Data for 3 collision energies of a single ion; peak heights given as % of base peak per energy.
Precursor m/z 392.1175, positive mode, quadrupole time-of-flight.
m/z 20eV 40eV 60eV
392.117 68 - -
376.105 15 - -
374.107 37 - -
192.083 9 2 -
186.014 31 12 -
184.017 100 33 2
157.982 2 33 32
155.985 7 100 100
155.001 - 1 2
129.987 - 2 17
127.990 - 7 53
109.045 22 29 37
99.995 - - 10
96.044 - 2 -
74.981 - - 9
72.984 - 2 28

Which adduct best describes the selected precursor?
[M+H]+
Assigned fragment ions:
374.107 C19H18ClFN3O2+, 127.990 C5H3ClNO+, 109.045 C7H6F+
Write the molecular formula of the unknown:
C19H19ClFN3O3
Structure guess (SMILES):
c1(CN2CCC(NC(=O)c3cnc(OCC)c(Cl)c3)C2=O)ccc(F)cc1
